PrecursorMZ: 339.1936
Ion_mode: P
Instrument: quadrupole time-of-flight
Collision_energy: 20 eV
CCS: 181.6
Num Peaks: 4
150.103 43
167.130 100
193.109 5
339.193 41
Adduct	[M+H]+
Neutral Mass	338.1855
Formula	C18H22N6O
Precursor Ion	C18H23N6O+
Fragments	193.109 C9H13N4O+, 167.130 C8H15N4+, 150.103 C8H12N3+
Smiles	CCc1nc2n(n1)CCCC2NC(=O)NC(C)c1cccc(C#N)c1
